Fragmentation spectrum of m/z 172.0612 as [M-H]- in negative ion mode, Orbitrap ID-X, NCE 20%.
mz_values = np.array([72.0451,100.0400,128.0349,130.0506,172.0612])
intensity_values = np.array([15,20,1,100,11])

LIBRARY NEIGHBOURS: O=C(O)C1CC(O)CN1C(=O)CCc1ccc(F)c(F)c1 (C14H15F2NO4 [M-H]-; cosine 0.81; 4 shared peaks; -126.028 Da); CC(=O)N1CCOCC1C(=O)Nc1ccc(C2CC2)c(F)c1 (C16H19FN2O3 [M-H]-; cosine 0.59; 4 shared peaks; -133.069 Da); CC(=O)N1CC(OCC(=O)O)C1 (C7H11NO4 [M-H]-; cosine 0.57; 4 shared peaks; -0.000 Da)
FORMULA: C7H11NO4
FRAGMENTS: 130.0506 C5H8NO3-; 100.0400 C4H6NO2-; 72.0451 C3H6NO-
CLASS: Organic acids and derivatives > Carboxylic acids and derivatives > Amino acids, peptides, and analogues
GROUPS: carboxylic acid, amide, alcohol, pyrrolidine
SMILES: CC(=O)N1CC(O)CC1C(=O)O
NAME: Oxaceprol
